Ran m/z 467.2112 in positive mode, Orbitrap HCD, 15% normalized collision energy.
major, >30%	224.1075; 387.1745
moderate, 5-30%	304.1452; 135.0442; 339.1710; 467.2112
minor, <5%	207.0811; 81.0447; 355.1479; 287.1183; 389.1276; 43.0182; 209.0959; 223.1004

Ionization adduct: [M+H]+
Any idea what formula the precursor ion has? C25H31N4O3S+
Formula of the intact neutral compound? C25H30N4O3S
SMILES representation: COC(=O)C(CCSC)NC(=O)c1ccc(CNCc2cnc[nH]2)cc1-c1ccccc1C
